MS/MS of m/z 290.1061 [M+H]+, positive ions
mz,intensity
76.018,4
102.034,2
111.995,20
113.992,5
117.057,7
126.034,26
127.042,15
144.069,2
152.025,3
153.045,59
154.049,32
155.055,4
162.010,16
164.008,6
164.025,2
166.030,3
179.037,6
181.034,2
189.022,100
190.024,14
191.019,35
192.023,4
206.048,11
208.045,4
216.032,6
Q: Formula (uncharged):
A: C15H16ClN3O
Q: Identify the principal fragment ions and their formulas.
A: 189.022 C10H6ClN2+; 153.045 C10H5N2+; 111.995 C5H3ClN+
Q: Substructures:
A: amide; pyridine; aryl chloride
Q: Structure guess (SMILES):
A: CC(C)(C)C(=O)Nc1ccc(-c2ccc(Cl)cn2)cn1
Q: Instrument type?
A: Bruker timsTOF Pro 2
Q: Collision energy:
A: 60 eV
Q: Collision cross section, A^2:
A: 171.7
